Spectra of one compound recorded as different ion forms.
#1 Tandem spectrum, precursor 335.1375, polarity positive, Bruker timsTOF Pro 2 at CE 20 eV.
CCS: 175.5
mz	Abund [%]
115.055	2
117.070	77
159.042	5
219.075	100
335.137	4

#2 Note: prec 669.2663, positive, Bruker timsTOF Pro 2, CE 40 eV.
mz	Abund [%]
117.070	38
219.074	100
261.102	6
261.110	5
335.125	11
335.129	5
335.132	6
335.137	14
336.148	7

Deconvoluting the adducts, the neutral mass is 334.1302 from 335.1375 as [M+H]+; 334.1295 from 669.2663 as [2M+H]+.
- Best-fit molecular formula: C18H17F3N2O
- Identify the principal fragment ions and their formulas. from the [M+H]+ precursor, 219.075 C9H10F3N2O+; 159.042 C8H6F3+; 117.070 C9H9+
- SMILES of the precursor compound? O=C(NCc1ccc(C(F)(F)F)cc1)NC1CCc2ccccc21
